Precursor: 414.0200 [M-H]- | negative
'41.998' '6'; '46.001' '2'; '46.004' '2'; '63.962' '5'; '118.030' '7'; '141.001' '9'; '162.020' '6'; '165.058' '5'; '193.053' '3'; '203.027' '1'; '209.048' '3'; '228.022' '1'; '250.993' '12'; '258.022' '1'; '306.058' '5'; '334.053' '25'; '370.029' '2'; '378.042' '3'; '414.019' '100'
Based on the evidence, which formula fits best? C20H14ClNO5S. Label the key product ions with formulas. 334.053 C19H12NO3S-, 306.058 C18H12NO2S-, 250.993 C12H8ClO2S-, 162.020 C8H4NO3-, 141.001 C6H5O2S-, 118.030 C7H4NO-, 63.962 O2S-, 41.998 CNO-. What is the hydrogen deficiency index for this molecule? 14. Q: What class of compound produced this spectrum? Anilides. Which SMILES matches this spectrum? O=C(Nc1ccccc1C(=O)O)c1cc(S(=O)(=O)c2ccccc2)ccc1Cl. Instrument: Orbitrap ID-X, MSn scans merged into one pseudo-MS2. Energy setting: merged NCE 20/30/40/60.
